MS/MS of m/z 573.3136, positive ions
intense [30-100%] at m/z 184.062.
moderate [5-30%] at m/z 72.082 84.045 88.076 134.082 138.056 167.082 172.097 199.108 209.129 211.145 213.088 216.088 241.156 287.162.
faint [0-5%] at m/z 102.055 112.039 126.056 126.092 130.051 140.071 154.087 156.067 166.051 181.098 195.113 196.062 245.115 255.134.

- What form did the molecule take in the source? [2M+H]+
- Deduce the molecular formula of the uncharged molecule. C13H22N2O5
- DBE: 4
- Propose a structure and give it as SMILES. COCCC(NC(=O)C1CC(=O)N(C(C)C)C1)C(=O)O
- MS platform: Bruker timsTOF Pro 2
- Which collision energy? 60 eV
- Collision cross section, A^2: 220.6
